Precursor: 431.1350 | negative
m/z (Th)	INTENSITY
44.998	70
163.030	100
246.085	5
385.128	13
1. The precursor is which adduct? [M+HCOO]-
2. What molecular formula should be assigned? C17H18F4N4O2
3. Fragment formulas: 385.128 C17H17F4N4O2-
4. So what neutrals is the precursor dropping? CH2O2 (formic acid from the adduct) to 385.128
5. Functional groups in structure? amide, tertiary amine, benzene ring, piperidine, trifluoromethyl, aryl fluoride
6. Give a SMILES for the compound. O=C(NCC(F)(F)F)C1CCN(Cc2noc(-c3ccc(F)cc3)n2)CC1
7. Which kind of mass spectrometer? Orbitrap ID-X
8. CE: NCE 20
